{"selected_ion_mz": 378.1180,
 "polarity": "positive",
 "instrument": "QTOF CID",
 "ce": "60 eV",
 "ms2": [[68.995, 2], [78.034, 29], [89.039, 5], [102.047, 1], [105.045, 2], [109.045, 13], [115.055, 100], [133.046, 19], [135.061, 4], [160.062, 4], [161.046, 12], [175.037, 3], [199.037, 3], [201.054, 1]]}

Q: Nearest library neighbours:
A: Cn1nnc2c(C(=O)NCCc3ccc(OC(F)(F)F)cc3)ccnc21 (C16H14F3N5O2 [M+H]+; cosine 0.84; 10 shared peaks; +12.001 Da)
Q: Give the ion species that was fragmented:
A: [M+H]+
Q: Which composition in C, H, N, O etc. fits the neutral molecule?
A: C17H14F3N5O2
Q: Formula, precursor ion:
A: C17H15F3N5O2+
Q: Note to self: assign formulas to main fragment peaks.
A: 175.037 C8H6F3O+, 160.062 C7H6N5+, 115.055 C9H7+
Q: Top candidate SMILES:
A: Cn1nnc2c(C(=O)NC3(c4ccc(OC(F)(F)F)cc4)CC3)ccnc21
